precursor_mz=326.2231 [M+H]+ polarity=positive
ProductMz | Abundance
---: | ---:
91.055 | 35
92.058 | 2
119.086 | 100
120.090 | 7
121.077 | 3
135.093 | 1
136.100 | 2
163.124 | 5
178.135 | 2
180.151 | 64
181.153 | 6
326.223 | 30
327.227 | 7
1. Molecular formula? C20H27N3O
2. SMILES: Cn1ccnc1CC1CCCN(C(=O)C(C)(C)c2ccccc2)C1
3. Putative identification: 2-methyl-1-{3-[(1-methyl-1H-imidazol-2-yl)methyl]piperidin-1-yl}-2-phenylpropan-1-one
4. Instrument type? Bruker timsTOF Pro 2
5. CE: 40 eV
6. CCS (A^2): 179.2
